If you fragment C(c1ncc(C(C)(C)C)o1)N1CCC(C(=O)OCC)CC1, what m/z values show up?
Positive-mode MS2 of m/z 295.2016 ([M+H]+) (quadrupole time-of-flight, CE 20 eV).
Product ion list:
+++ (over 30%):
170.118 [C9H16NO2+],295.202 [C16H27N2O3+]
++ (5 to 30%):
138.092 [C8H12NO+],249.160 [C14H21N2O2+]
+ (up to 5%):
96.081 [C6H10N+]
Collision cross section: 179.8
